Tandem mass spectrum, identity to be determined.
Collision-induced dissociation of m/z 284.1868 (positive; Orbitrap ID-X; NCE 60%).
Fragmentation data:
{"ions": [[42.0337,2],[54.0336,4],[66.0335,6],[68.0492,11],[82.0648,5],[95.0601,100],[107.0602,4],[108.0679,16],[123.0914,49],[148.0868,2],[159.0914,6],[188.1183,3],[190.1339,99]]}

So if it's [M+H]+, the molecule itself is 284.1868 - 1.0073 = 283.1795 Da.
6 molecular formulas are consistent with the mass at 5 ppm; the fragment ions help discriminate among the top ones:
C16H21N5 -0.6 ppm, 100%
C8H25N7O2S +1.7 ppm, 1%
C15H25NO4 +4.1 ppm, 9%
C13H22FN5O -4.6 ppm, 97%
C13H27F2NOS +4.9 ppm, 1%
With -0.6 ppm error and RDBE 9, C16H21N5 fits the fragments better than the alternatives.
Working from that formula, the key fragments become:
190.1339 C11H16N3+, loss of C5H6N2
159.0914 C10H11N2+, loss of C6H11N3
108.0679 C6H8N2+, loss of C10H14N3
95.0601 C5H7N2+, loss of C11H15N3
66.0335 C4H4N+, loss of C12H18N4
Structure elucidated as Cc1[nH]ncc1CN(C)c1nc(C2CC2)nc2c1CCC2; its formula is C16H21N5.
